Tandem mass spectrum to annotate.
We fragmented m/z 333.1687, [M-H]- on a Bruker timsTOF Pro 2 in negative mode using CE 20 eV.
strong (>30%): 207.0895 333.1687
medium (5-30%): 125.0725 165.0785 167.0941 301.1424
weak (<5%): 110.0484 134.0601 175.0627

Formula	C15H22N6O3
Smiles	COC1CC(c2ncn[nH]2)N(C(=O)COc2c(C)nn(C)c2C)C1
